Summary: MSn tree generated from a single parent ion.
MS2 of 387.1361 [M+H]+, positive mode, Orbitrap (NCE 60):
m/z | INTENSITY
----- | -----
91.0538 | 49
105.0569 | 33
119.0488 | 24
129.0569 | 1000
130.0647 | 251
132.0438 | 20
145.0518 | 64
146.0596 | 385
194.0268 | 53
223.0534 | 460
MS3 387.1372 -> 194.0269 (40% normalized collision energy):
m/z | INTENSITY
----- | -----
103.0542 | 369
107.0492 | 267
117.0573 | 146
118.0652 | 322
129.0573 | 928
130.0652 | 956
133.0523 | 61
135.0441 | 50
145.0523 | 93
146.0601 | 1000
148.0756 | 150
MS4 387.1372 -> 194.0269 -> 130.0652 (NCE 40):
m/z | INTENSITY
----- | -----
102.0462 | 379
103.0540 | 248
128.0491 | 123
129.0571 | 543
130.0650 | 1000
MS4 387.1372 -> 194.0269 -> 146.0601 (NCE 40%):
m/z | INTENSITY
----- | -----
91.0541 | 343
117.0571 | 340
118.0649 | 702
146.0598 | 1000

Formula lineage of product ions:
C20H23N2O4S+ -(C11H15NO2)-> C9H8NO2S+ -(O2S)-> C9H8N+
C20H23N2O4S+ -(C11H15NO2)-> C9H8NO2S+ -(OS)-> C9H8NO+
Question: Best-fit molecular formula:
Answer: C20H22N2O4S
Question: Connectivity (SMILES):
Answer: c1cc(S(=O)(=O)N(C)C(CO)c2ccc(OCC)cc2)c2ccncc2c1
